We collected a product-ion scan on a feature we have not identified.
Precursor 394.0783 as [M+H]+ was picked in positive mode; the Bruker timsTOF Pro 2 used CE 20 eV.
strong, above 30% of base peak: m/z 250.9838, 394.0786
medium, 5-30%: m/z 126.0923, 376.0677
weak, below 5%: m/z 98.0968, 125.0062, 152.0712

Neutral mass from [M+H]+: 394.0783 - 1.0073 = 393.0710 Da.
Accurate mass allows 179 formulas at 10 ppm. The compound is C18H19NO5S2 (+1.4 ppm, 10 rings plus double bonds).
Explaining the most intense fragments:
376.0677 C18H18NO4S2+, loss of water (H2O)
250.9838 C11H7O3S2+, loss of C7H13NO2
126.0923 C7H12NO+, loss of C11H8O4S2
98.0968 C6H12N+, loss of C12H8O5S2
Annotated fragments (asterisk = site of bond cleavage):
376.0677 *C(=O)C1CCCN(C(=O)c2ccc(S(=O)(=O)c3ccccc3)s2)C1C
250.9838 *C(=O)c1ccc(S(=O)(=O)c2ccccc2)s1
98.0968 *C1CCCN(*)C1C
Output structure CC1C(C(=O)O)CCCN1C(=O)c1ccc(S(=O)(=O)c2ccccc2)s1, formula C18H19NO5S2.
